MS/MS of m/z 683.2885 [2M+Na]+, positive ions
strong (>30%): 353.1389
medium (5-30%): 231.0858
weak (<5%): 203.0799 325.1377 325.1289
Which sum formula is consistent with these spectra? C17H19FN4O2. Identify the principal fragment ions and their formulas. 353.1389 C17H19FN4NaO2+. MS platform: Bruker timsTOF Pro 2. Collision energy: stepped 20/40/60 eV. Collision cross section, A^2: 263.9.
